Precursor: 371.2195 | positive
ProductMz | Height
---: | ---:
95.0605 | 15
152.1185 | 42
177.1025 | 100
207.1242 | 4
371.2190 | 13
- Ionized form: [M+H]+
- Neutral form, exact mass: 370.2117
- Suggest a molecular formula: C19H26N6O2
- PRECURSOR_FORMULA: C19H27N6O2+
- Annotated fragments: 177.1025 C10H13N2O+, 152.1185 C8H14N3+, 95.0605 C5H7N2+
- Structural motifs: urea, pyridine, morpholine, imidazole
- Structure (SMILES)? Cn1ccnc1CN(C(=O)NCc1ccc(N2CCOCC2)nc1)C1CC1
- What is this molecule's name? 3-cyclopropyl-3-[(1-methyl-1H-imidazol-2-yl)methyl]-1-{[6-(morpholin-4-yl)pyridin-3-yl]methyl}urea
- MS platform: Bruker timsTOF Pro 2
- Energy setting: 20 eV
- Collision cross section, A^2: 197.6
